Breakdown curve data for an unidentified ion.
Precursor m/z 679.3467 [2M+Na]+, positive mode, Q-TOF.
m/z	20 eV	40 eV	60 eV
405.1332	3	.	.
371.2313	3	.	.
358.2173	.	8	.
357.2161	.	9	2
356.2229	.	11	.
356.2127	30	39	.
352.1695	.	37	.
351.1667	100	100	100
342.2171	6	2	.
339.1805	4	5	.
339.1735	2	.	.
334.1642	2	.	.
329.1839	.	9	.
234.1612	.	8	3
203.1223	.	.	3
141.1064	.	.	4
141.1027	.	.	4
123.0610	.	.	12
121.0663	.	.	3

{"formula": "C19H24N2O3", "smiles": "O=C(Cc1ccc(N2CCCC2=O)cc1)N1CC2(CCOCC2)C1"}
